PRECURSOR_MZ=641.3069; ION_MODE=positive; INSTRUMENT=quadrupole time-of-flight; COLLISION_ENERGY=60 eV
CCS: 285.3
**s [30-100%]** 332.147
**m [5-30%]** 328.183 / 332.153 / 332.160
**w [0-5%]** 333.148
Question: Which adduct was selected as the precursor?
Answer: [2M+Na]+
Question: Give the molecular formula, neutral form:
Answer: C17H19N5O
